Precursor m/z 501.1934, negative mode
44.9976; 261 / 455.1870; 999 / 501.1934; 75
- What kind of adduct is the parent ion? [M+HCOO]-
- Neutral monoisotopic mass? 456.1944
- What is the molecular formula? C22H28N6O3S
- What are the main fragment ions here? 455.1870 C22H27N6O3S-
- Any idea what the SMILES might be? C(NC(=O)C1CCN(S(=O)(=O)c2ccc3c(c2)nnn3C(C)CC)CC1)c1cccnc1
- Which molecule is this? 1-{[1-(BUTAN-2-YL)-1H-1,2,3-BENZOTRIAZOL-5-YL]SULFONYL}-N-[(PYRIDIN-3-YL)METHYL]PIPERIDINE-4-CARBOXAMIDE
- Instrument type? Orbitrap ID-X
- Energy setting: 15% (normalized)
